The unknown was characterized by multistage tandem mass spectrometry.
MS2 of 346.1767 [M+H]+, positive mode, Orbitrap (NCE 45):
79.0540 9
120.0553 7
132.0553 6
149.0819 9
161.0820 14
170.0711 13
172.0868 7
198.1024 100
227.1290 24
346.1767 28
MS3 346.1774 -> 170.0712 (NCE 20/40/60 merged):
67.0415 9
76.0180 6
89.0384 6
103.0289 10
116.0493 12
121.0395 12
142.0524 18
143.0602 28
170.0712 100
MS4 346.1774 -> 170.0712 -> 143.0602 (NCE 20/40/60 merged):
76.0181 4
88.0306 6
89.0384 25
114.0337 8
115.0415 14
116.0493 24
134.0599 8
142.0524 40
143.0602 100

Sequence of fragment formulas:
C19H20N7+ -(C9H12N4)-> C10H8N3+ -(CHN)-> C9H7N2+
- What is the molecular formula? C19H19N7
- Proposed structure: C1CN(c2nc3cccnc3n2C)C2CN(c3ccc(C#N)cn3)CC12
